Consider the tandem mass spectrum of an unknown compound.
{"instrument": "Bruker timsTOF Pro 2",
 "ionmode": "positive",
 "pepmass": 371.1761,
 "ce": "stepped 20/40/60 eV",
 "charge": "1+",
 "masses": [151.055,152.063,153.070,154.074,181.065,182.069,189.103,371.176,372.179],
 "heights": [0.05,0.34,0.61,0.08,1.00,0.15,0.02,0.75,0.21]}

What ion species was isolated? [M+H]+
What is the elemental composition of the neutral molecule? C24H22N2O2
Please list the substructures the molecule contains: amide, lactam, benzene ring
2D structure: Cc1cc(NC(=O)c2ccccc2-c2ccccc2)ccc1N1CCCC1=O
